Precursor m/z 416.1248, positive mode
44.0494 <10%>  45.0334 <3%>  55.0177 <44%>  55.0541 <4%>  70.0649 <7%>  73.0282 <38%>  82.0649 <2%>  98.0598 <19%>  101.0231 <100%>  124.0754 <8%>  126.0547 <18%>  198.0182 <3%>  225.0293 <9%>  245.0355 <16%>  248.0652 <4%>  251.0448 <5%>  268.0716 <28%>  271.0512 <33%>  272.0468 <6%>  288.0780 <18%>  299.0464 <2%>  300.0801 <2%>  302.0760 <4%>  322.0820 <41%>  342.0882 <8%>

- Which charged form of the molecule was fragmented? [M+H]+
- What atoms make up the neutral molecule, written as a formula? C18H20F3N3O3S
- Give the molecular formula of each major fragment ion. 322.0820 C15H14F2N3OS+, 271.0512 C12H10F3N2S+, 245.0355 C10H8F3N2S+, 126.0547 C6H8NO2+, 98.0598 C5H8NO+, 73.0282 C3H5O2+, 55.0177 C3H3O+, 44.0494 C2H6N+
- Which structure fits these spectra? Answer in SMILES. CCOC(=O)CCC(=O)N1CCN(c2nc3c(C(F)(F)F)cccc3s2)CC1
- Instrument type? Orbitrap ID-X
- Which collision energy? 60% (normalized)
